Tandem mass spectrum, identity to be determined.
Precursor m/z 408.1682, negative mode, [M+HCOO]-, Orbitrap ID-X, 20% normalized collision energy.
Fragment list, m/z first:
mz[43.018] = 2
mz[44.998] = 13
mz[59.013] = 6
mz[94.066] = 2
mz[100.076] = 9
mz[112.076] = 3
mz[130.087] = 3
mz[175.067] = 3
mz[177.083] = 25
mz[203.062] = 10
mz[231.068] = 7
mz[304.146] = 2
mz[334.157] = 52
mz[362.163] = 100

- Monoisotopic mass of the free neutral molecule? 363.1707
- What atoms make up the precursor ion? C18H23FN5O5-
- Can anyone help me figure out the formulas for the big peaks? 362.163 C17H21FN5O3-, 175.067 C10H8FN2-, 130.087 C6H12NO2-, 112.076 C6H10NO-, 100.076 C5H10NO-, 59.013 C2H3O2-
- How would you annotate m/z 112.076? C6H10NO-
- Neutral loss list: CH2O2 (formic acid from the adduct) to 362.163
- Which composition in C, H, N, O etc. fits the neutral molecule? C17H22FN5O3
- Hydrogen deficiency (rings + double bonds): 9
- Identify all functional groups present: alcohol; urea; benzene ring; morpholine; aryl fluoride
- Report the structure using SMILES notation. Cc1c(NC(=O)N2CC(C)OC(CO)C2)nnn1Cc1cccc(F)c1
